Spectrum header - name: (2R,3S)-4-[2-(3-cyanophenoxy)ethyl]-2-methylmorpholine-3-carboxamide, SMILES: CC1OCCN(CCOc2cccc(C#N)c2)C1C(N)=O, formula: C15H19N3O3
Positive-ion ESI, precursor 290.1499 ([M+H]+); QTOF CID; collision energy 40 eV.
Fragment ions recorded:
No.	mass/charge	relative abundance	Annotation
1	84.046	158	C4H6NO+
2	98.061	163	C5H8NO+
3	99.069	920	C5H9NO+
4	112.077	162	C6H10NO+
5	118.066	172	C8H8N+
6	146.061	271	C9H8NO+
7	215.118	312	C13H15N2O+
8	245.130	1000	C14H17N2O2+
CCS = 173.6
